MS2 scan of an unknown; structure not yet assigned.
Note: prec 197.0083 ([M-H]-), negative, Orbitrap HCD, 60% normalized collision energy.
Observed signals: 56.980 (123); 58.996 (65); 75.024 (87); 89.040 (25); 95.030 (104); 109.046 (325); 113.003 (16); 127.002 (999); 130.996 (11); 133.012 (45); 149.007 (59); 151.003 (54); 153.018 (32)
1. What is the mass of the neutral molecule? 198.0151
2. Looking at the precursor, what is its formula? C9H6FO2S-
3. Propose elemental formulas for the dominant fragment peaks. 151.003 C8H4FS-; 149.007 C8H5OS-; 127.002 C6H4FS-; 109.046 C7H6F-; 95.030 C6H4F-; 75.024 C6H3-; 58.996 C2H3S-; 56.980 C2HS-
4. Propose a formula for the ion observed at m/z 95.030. C6H4F-
5. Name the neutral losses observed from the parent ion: CH2O2 (formic acid (or H2O + CO)) to 151.003
6. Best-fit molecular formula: C9H7FO2S
7. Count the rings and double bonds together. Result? 6
8. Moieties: carboxylic acid, thioether, benzene ring, aryl fluoride
9. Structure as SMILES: O=C(O)C1Cc2c(F)cccc2S1
10. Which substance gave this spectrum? 4-fluoro-2,3-dihydro-1-benzothiophene-2-carboxylic acid
